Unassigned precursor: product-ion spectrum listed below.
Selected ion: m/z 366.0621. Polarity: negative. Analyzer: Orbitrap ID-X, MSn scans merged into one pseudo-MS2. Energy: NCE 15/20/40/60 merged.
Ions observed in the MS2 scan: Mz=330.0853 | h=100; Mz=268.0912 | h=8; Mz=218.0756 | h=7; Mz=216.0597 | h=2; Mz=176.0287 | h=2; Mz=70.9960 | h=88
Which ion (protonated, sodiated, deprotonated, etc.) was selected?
[M+Cl]-
Assigned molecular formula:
C15H17N5S2
Functional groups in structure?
thiophene; pyrimidine
Elucidated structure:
Cc1nnsc1CNc1ncnc2sc3c(c12)CCC(C)C3
